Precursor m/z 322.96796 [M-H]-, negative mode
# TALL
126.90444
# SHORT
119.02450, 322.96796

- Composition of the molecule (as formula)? C12H9IN2O
- Precursor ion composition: C12H8IN2O-
- Assign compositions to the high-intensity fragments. 126.90444 I-
- Output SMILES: O=C(Nc1cccnc1)c1cccc(I)c1
- What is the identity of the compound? 3-iodo-N-(pyridin-3-yl)benzamide
- MS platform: Orbitrap ID-X
- Collision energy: NCE 45%
